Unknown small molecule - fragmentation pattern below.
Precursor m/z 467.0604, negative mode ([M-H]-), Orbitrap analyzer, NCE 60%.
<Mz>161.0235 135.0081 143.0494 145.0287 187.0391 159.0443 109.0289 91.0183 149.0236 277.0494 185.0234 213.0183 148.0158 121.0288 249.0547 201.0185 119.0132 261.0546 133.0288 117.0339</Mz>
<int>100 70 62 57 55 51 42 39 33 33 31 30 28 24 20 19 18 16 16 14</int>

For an [M-H]- ion, the uncharged species has mass 467.0604 + 1.0073 = 468.0677 Da.
234 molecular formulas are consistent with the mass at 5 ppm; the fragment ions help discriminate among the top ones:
C22H19F3O4S2 0.0 ppm, 100%
C16H13FN6O10 -0.1 ppm, 100%
C12H9F5N10O5 -0.2 ppm, 100%
C24H17FO7S -0.5 ppm, 100%
C23H16O11 -3.4 ppm, 100%
Fragment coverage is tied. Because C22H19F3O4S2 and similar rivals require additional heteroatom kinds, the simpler C23H16O11 is chosen (-3.4 ppm; RDBE 16).
Product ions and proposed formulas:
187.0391 C11H7O3-, loss of C12H8O8
185.0234 C11H5O3-, loss of C12H10O8
161.0235 C9H5O3-, loss of C14H10O8
159.0443 C10H7O2-, loss of C13H8O9
145.0287 C9H5O2-, loss of C14H10O9
Result: cromolyn | C23H16O11 | O=C(O)c1cc(=O)c2c(OCC(O)COc3cccc4oc(C(=O)O)cc(=O)c34)cccc2o1
Any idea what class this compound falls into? 1-benzopyrans
